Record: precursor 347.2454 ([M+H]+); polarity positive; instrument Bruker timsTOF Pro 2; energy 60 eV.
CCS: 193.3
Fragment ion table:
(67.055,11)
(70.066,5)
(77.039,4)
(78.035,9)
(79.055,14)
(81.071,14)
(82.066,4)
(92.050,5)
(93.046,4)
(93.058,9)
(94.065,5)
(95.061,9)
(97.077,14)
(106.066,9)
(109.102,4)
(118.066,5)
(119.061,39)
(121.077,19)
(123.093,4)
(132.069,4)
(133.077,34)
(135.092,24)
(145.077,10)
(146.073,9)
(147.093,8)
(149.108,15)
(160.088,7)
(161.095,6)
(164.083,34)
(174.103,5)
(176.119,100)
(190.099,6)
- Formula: C19H30N4O2
- Connectivity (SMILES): N(C(=O)c1cccc(N2CCN(C)CC2)n1)C(CCO)C1CCCC1
